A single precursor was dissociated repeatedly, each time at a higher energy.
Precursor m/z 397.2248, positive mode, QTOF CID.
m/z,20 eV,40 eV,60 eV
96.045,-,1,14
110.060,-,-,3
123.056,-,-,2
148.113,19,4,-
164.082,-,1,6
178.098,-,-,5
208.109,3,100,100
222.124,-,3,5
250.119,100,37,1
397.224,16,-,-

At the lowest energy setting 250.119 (C12H16N3O3+) is the base peak; at the highest, 208.109 (C10H14N3O2+) is.
ADDUCT	[M+H]+
FRAGMENTS	250.119 C12H16N3O3+; 208.109 C10H14N3O2+; 148.113 C10H14N+; 96.045 C5H6NO+
FORMULA	C22H28N4O3
SMILES	c1(N2CCOCC2)nc(C)c(CCC(=O)N2Cc3ccccc3CC2C)c(=O)[nH]1
